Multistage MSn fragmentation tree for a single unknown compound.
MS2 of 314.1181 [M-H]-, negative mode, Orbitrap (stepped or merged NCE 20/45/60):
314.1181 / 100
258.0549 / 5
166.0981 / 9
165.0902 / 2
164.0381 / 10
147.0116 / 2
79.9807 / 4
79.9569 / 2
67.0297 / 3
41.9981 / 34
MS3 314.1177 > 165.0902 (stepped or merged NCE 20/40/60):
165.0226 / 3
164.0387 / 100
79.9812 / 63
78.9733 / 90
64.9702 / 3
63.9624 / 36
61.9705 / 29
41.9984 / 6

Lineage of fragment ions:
C13H20N3O4S- -(C5H9O3S)-> C8H11N3O-
- Give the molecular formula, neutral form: C13H21N3O4S
- Best-matching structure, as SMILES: CC(C)(C)n1cc(C(=O)NS(=O)(=O)C2CCCOC2)cn1
- Give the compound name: 1-tert-butyl-N-(oxane-3-sulfonyl)-1H-pyrazole-4-carboxamide
